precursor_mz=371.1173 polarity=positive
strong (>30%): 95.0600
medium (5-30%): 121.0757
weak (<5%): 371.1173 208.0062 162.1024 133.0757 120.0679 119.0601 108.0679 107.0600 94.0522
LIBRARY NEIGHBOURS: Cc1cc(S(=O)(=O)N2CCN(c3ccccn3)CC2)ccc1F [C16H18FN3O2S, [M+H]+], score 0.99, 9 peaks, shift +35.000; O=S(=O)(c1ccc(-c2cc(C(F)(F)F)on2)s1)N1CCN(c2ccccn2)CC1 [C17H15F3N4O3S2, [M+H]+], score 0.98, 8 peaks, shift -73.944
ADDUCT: [M+H]+
CANDIDATE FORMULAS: C18H18N4O3S (+0.2 ppm), C18H15F5N2O (-1.2 ppm), C10H22N6O5S2 (+1.9 ppm), C11H21F3O10 (+3.6 ppm), C17H22O7S (+3.8 ppm); 64 CHNOPSFCl formulas within 5 ppm
FORMULA: C18H18N4O3S
FRAGMENTS: 121.0757 C7H9N2+; 107.0600 C6H7N2+; 95.0600 C5H7N2+
SMILES: O=c1ccc2cc(S(=O)(=O)N3CCN(c4ccccn4)CC3)ccc2[nH]1
NAME: 6-{[4-(PYRIDIN-2-YL)PIPERAZIN-1-YL]SULFONYL}-1,2-DIHYDROQUINOLIN-2-ONE
INSTRUMENT: Orbitrap ID-X
COLLISION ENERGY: NCE 45
